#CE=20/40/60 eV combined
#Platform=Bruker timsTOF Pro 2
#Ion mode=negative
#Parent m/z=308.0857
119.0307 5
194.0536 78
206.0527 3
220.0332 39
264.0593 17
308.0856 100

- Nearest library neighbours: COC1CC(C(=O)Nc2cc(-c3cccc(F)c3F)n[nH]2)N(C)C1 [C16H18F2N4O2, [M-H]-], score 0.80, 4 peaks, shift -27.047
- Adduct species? [M-H]-
- what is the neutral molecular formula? C14H13F2N3O3
- Rings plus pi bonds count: 9
- Putative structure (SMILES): O=C(Nc1cc(-c2c(F)cccc2F)[nH]n1)C1COCCO1
